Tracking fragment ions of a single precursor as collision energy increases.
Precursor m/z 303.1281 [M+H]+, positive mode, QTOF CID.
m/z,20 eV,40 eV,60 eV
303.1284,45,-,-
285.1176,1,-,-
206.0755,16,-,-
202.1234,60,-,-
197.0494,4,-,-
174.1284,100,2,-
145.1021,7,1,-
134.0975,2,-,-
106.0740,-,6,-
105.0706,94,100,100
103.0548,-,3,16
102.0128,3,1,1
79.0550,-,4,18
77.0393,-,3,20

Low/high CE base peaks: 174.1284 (C12H16N+) / 105.0706 (C8H9+).
{"formula": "C15H18N4OS", "smiles": "Cc1cccc(CN(CC(=O)Nc2nncs2)C2CC2)c1"}
